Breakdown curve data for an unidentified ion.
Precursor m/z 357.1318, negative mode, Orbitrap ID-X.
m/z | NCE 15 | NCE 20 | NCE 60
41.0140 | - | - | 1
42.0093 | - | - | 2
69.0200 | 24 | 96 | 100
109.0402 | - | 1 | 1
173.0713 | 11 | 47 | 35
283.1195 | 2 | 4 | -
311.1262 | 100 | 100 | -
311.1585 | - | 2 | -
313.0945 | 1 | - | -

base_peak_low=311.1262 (C15H15N6O2-); base_peak_high=69.0200 (CHN4-)
- State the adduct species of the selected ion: [M+HCOO]-
- Formula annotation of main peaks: 311.1262 C15H15N6O2-, 173.0713 C10H9N2O-, 69.0200 CHN4-
- Which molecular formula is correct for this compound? C15H16N6O2
- Identify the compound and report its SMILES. Cc1cc(=O)[nH]c2cc(NC(=O)CCCn3cnnn3)ccc12
